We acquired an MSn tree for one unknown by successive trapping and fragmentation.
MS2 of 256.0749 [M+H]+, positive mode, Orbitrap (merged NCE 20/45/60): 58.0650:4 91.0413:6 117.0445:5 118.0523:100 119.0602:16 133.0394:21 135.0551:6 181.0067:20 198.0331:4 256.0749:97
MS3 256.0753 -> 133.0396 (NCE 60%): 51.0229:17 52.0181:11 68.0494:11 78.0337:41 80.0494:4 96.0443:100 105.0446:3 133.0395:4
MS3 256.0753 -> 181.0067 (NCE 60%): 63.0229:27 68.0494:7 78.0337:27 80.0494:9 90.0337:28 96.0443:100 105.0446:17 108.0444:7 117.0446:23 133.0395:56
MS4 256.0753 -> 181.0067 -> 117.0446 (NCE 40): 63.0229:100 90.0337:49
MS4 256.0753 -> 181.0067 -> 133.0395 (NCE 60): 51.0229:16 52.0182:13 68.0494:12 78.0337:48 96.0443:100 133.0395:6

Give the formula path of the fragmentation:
C10H14N3O3S+ -(C3H9NO)-> C7H5N2O2S+ -(O2S)-> C7H5N2+
C10H14N3O3S+ -(C3H9NO)-> C7H5N2O2S+ -(OS)-> C7H5N2O+
Formula: C10H13N3O3S
Smiles: CC(O)CNS(=O)(=O)c1c[nH]c2ncccc12
